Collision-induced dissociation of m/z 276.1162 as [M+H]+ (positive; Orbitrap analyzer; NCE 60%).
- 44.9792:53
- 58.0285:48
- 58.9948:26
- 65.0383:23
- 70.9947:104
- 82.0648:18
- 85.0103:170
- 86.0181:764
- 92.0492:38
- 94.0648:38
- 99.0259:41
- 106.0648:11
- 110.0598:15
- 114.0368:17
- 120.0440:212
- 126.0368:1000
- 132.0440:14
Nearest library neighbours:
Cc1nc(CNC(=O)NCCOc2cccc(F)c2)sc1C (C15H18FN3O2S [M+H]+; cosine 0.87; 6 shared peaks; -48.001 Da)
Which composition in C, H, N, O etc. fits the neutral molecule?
C14H17N3OS
Give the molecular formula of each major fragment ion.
126.0368 C6H8NS+, 120.0440 C7H6NO+, 58.0285 C2H4NO+
The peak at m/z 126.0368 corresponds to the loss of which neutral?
C8H10N2O
RDBE:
8
Tentative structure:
c1cc(NCc2nc(C)c(C)s2)ccc1C(=O)NC
